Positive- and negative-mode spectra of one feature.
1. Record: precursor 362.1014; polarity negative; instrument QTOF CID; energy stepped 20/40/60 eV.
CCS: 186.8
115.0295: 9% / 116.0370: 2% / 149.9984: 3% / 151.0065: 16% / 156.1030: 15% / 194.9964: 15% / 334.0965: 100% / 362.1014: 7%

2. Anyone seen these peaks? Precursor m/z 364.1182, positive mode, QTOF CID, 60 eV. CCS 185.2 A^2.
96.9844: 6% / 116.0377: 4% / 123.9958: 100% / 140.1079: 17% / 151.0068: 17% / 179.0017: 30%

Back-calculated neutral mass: 363.1087 from 362.1014 as [M-H]-, 363.1109 from 364.1182 as [M+H]+.
{"formula": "C16H18ClN5O3", "fragments": "from the [M-H]- precursor, 156.1030 C8H14NO2-", "smiles": "C(=O)(c1ccc(-n2cnnn2)cc1Cl)N1CCCCC1CCC(=O)O", "name": "3-{1-[2-chloro-4-(1H-1,2,3,4-tetrazol-1-yl)benzoyl]piperidin-2-yl}propanoic acid"}
